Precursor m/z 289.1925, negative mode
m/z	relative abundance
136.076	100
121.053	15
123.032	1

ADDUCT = [M-H]-
FORMULA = C17H26N2O2
PRECURSOR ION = C17H25N2O2-
SMILES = CCc1ccc(O)c(NC(=O)CC(C)C2CCCNC2)c1
INSTRUMENT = Orbitrap ID-X
COLLISION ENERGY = NCE 60%
